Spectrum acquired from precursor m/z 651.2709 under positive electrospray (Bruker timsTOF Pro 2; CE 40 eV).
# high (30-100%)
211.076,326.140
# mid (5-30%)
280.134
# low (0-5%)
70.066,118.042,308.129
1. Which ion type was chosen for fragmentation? [2M+H]+
2. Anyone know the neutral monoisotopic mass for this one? 325.1314
3. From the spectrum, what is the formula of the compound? C19H19NO4
4. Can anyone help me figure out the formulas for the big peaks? 326.140 C19H20NO4+; 280.134 C18H18NO2+; 211.076 C14H11O2+
5. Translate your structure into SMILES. O=C(O)C1CCCN1C(=O)c1ccc(COc2ccccc2)cc1
